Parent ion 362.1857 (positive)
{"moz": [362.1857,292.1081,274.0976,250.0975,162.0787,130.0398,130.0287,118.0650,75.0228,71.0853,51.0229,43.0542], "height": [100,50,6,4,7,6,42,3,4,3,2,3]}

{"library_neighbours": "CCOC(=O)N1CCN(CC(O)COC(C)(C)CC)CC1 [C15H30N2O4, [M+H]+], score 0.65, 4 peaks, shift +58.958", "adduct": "[M+H]+", "formula": "C22H23N3O2", "smiles": "CC(C)CCN1C(=O)CCc2cc(NC(=O)c3ccc(C#N)cc3)ccc21", "instrument": "Orbitrap ID-X, MSn scans merged into one pseudo-MS2", "collision_energy": "stepped or merged NCE 20/40/45/60"}
